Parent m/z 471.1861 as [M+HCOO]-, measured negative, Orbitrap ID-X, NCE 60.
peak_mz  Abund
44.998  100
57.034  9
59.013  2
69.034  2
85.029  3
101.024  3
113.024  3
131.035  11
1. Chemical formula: C21H30O9
2. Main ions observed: 131.035 C5H7O4-, 85.029 C4H5O2-, 57.034 C3H5O-, 44.998 CHO2-
3. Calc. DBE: 7
4. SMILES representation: OCC(O)C(=C)C(=O)OC1CC2(C)C(O)CCC(C=O)C2C(O)C1C(=C)C(=O)OC
